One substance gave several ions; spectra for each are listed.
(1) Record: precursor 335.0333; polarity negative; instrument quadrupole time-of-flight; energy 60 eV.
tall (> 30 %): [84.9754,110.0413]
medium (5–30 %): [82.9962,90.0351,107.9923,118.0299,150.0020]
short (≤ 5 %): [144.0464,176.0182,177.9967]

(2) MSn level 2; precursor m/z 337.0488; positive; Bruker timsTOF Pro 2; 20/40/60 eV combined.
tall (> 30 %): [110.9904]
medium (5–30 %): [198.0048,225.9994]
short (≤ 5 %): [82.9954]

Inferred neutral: 336.0406 from 335.0333 as [M-H]-; 336.0415 from 337.0488 as [M+H]+
formula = C15H13FN2O2S2
fragments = from the [M-H]- precursor, 118.0299 C7H4NO-; 110.0413 C6H5FN-; 90.0351 C6H4N-; 84.9754 C3HOS-; 82.9962 C4H3S-
smiles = O=C(Nc1ccccc1F)C1CSCN1C(=O)c1ccsc1
